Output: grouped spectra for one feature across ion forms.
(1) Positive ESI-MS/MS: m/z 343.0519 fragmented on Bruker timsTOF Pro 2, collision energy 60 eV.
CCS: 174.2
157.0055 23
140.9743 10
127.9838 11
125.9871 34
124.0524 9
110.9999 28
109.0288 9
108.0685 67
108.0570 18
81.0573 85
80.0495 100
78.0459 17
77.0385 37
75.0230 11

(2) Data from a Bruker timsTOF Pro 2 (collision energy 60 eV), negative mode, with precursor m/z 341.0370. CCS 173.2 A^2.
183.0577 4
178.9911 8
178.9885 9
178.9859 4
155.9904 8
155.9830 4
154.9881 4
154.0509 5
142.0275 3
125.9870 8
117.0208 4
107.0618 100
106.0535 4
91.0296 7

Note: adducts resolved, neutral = 342.0446 from 343.0519 as [M+H]+; 342.0443 from 341.0370 as [M-H]-.
- Elemental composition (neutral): C14H15ClN2O4S
- Note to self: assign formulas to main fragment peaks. from the [M-H]- precursor, 107.0618 C6H7N2-; 106.0535 C6H6N2-; 91.0296 C5H3N2-
- Canonical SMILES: COc1cc(S(=O)(=O)Nc2cccc(C)n2)c(OC)cc1Cl
- Give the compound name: 4-chloro-2,5-dimethoxy-N-(6-methylpyridin-2-yl)benzene-1-sulfonamide
